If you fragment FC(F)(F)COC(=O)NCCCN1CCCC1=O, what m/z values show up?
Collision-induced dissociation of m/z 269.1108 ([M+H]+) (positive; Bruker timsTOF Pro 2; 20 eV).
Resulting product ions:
169.0976,100 [C8H13N2O2+]
126.0917,48 [C7H12NO+]
98.0604,8 [C5H8NO+]
269.1107,7 [C10H16F3N2O3+]
